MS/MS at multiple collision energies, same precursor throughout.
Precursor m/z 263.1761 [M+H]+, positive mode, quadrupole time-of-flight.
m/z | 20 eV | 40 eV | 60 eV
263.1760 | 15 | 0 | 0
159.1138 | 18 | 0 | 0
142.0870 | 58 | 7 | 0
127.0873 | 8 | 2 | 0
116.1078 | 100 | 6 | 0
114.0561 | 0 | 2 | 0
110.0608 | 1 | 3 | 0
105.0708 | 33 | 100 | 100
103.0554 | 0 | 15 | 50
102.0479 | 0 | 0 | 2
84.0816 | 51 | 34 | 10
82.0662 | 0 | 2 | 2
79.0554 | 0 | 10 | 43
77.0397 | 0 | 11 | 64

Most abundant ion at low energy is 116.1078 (C6H14NO+); at high energy it is 105.0708 (C8H9+).
1. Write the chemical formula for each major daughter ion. 159.1138 C7H15N2O2+, 142.0870 C7H12NO2+, 116.1078 C6H14NO+, 105.0708 C8H9+, 103.0554 C8H7+, 84.0816 C5H10N+, 79.0554 C6H7+, 77.0397 C6H5+
2. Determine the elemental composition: C15H22N2O2
3. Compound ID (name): 4-methoxy-N-(1-phenylethyl)piperidine-1-carboxamide
4. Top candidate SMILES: COC1CCN(C(=O)NC(C)c2ccccc2)CC1
